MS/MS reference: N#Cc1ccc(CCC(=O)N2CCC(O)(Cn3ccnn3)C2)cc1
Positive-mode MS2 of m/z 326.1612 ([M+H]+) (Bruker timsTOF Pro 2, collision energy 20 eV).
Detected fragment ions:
strong (>30%): 100.076 169.109 326.161
medium (5-30%): 82.065 130.066 141.103 175.087 227.118 243.115
weak (<5%): 83.049 170.107 298.152
